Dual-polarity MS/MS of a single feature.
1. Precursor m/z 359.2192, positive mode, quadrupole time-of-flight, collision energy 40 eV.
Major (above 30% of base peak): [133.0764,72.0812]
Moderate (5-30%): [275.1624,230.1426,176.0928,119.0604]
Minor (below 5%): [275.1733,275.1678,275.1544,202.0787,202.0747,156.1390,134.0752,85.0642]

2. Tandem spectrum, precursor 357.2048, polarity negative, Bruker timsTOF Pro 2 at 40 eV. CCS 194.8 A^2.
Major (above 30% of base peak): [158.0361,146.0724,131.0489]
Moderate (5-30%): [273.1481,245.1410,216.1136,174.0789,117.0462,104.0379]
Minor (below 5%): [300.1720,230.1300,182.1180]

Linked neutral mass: 358.2119 from 359.2192 as [M+H]+; 358.2121 from 357.2048 as [M-H]-
formula	C18H26N6O2
fragments	from the [M-H]- precursor, 273.1481 C13H17N6O-, 182.1180 C10H16NO2-, 174.0789 C8H8N5-, 117.0462 C7H5N2-, 104.0379 C6H4N2-
smiles	CC(C)CC(=O)NC(C(=O)Nc1cccc(-c2nnnn2C)c1)C(C)C
